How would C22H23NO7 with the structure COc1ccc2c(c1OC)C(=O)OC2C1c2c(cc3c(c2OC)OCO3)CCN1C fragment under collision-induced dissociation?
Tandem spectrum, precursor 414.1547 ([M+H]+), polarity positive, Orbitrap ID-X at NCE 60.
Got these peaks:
S [above 30% of base peak]	205.0739,220.0975
M [5-30%]	44.0494,121.0648,179.0707,206.0815,280.0743,307.0612
W [below 5%]	262.0630,263.0714,265.0508,295.0979
